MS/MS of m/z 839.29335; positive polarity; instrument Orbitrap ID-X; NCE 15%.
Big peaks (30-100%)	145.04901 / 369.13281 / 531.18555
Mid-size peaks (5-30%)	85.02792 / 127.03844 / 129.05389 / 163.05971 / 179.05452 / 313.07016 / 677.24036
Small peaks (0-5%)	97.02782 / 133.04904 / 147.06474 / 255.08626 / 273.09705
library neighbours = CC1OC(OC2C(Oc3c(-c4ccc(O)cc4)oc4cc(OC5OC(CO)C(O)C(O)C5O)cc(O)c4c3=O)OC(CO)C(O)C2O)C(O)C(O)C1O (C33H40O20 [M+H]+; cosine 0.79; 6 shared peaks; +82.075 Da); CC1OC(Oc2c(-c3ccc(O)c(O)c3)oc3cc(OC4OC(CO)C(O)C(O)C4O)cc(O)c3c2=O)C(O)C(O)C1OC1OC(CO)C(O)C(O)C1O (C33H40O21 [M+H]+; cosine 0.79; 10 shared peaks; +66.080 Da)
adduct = [M+H]+
formula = C39H50O20
fragments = 531.18555 C27H31O11+, 369.13281 C21H21O6+, 179.05452 C6H11O6+, 163.05971 C6H11O5+, 145.04901 C6H9O4+, 129.05389 C6H9O3+, 127.03844 C6H7O3+, 85.02792 C4H5O2+
class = Phenylpropanoids and polyketides / Flavonoids
np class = Shikimates and Phenylpropanoids > Flavonoids
name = Epimedin A1
smiles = COc1ccc(-c2oc3c(CC=C(C)C)c(OC4OC(CO)C(O)C(O)C4O)cc(O)c3c(=O)c2OC2OC(C)C(O)C(OC3OC(CO)C(O)C(O)C3O)C2O)cc1
main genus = Vancouveria
